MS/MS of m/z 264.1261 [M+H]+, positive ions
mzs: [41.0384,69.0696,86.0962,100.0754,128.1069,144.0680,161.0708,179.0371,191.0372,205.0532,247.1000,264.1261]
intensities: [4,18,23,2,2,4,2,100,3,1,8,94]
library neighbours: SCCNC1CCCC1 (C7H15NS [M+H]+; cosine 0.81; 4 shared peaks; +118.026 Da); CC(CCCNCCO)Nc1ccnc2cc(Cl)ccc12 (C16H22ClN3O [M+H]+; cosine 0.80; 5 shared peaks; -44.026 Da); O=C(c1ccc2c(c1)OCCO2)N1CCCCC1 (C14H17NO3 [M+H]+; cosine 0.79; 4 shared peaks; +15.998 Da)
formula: C14H18ClN3
groups: primary amine; benzene ring; pyridine; aryl chloride
name: Didesethyl Chloroquine
smiles: c1cc(Cl)cc2nccc(NC(C)CCCN)c12
instrument: Orbitrap ID-X
collision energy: NCE 20/45/60 merged
